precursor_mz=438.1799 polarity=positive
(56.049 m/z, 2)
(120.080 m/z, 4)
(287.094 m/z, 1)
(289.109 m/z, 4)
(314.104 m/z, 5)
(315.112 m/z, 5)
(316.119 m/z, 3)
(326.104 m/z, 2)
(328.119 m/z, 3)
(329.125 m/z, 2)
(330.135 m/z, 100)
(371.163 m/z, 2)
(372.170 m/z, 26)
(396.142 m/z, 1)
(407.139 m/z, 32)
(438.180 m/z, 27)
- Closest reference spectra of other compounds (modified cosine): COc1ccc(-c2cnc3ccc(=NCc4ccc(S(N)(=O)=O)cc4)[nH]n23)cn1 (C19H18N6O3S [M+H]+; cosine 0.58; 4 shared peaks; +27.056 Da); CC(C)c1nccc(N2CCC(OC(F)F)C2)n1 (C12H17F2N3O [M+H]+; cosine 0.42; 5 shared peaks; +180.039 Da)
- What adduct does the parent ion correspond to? [M+H]+
- Which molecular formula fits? C22H24ClN7O
- Write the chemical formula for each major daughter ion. 407.139 C21H20ClN6O+; 330.135 C19H16N5O+; 314.104 C18H12N5O+
- Translate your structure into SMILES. CNC(=O)c1ccccc1Nc1nc(Nc2ccc(N3CCNCC3)cc2)ncc1Cl
- Instrument: Orbitrap ID-X
- Which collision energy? merged NCE 20/30/60
